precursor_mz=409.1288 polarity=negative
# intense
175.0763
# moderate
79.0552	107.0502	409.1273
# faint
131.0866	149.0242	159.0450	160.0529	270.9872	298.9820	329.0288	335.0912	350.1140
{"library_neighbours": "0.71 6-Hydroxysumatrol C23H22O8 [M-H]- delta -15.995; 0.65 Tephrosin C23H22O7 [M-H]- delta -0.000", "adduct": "[M-H]-", "candidate_formulas": "C23H22O7 (-1.2 ppm), C10H20F5N8O2P (-1.5 ppm), C20H22N6S2 (+3.3 ppm); 96 CHNOPSFCl formulas within 5 ppm", "formula": "C23H22O7", "instrument": "Orbitrap ID-X, MSn scans merged into one pseudo-MS2", "collision_energy": "stepped or merged NCE 20/30/40/60"}
